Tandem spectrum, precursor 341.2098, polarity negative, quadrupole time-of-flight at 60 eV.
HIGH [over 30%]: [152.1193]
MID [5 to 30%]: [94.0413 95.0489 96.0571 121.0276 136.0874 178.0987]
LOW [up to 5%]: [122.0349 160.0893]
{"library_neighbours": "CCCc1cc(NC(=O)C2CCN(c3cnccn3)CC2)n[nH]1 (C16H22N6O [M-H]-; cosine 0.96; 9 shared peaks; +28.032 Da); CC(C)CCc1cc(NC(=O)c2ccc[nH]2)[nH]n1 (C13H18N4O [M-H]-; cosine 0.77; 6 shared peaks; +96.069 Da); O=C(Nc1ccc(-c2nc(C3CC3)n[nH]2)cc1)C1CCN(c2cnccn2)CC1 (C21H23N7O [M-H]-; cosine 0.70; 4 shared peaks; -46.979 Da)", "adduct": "[M-H]-", "formula": "C18H26N6O", "fragments": "178.0987 C9H12N3O-; 152.1193 C8H14N3-; 96.0571 C4H6N3-; 95.0489 C6H7O-; 94.0413 C4H4N3-", "groups": "amide, piperidine, pyrazole", "smiles": "CC(C)(C)Cc1cc(NC(=O)C2CCN(c3cnccn3)CC2)[nH]n1"}
